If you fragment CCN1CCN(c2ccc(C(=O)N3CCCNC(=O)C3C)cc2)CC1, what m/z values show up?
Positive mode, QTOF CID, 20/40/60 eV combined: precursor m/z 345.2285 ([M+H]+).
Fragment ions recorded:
105.034 ... 8 "C7H5O+"
118.041 ... 2
127.087 ... 3 "C6H11N2O+"
146.060 ... 7 "C9H8NO+"
160.099 ... 3 "C10H12N2+"
217.134 ... 100 "C13H17N2O+"
317.234 ... 3 "C18H29N4O+"
345.228 ... 18 "C19H29N4O2+"
CCS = 190.7
